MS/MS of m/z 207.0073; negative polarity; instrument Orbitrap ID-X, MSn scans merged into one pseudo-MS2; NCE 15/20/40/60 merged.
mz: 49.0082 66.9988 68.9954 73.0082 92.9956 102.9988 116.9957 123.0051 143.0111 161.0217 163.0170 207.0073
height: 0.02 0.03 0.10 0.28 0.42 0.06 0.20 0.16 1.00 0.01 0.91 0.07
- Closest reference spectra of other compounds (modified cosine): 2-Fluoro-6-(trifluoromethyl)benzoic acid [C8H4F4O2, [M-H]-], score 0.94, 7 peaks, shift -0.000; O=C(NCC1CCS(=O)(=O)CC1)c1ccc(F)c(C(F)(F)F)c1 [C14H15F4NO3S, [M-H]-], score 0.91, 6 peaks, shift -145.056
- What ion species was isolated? [M-H]-
- Possible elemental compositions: C6HFN6O2 (+0.4 ppm), C8H13ClS2 (-0.7 ppm), C8H4F4O2 (-0.8 ppm), C6H9O6P (+4.3 ppm); 10 CHNOPSFCl formulas within 5 ppm
- State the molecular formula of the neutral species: C8H4F4O2
- Annotate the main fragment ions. 163.0170 C7H3F4-; 143.0111 C7H2F3-; 73.0082 C6H-
- Which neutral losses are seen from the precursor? CO2 (carbon dioxide) to 163.0170
- Can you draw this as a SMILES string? O=C(O)c1ccc(F)cc1C(F)(F)F
